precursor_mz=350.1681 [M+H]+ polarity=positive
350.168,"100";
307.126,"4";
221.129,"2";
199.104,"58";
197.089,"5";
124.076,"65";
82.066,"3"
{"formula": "C18H21F2N3O2", "fragments": "307.126 C16H17F2N2O2+, 199.104 C10H13F2N2+, 197.089 C10H11F2N2+, 124.076 C7H10NO+, 82.066 C5H8N+", "groups": "amide; aniline nitrogen; benzene ring; piperazine; aryl fluoride", "smiles": "Cc1noc(C)c1C(C)C(=O)N1CCN(c2cc(F)ccc2F)CC1", "name": "1-[4-(2,5-difluorophenyl)piperazin-1-yl]-2-(3,5-dimethyl-1,2-oxazol-4-yl)propan-1-one", "instrument": "Bruker timsTOF Pro 2", "collision_energy": "20 eV", "ccs": "188.8"}
